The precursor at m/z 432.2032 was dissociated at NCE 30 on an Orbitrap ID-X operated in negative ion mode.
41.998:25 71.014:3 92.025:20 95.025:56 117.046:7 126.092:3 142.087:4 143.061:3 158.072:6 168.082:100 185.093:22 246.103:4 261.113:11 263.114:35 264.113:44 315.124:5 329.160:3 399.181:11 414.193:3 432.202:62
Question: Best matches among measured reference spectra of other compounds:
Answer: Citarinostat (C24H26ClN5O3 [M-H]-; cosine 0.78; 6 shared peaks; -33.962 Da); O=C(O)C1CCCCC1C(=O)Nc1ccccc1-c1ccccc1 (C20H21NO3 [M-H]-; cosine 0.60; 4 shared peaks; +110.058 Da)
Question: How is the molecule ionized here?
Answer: [M-H]-
Question: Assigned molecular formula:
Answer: C24H27N5O3
Question: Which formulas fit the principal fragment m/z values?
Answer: 264.113 C16H14N3O-; 263.114 C12H15N4O3-; 168.082 C12H10N-
Question: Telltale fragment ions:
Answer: 41.998 = cyanate
Question: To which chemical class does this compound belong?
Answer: Diazines / Pyrimidines and pyrimidine derivatives
Question: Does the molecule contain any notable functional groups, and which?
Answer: amide, aniline nitrogen, benzene ring, pyrimidine
Question: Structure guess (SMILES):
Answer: c1(C(=O)NCCCCCCC(=O)NO)cnc(N(c2ccccc2)c2ccccc2)nc1
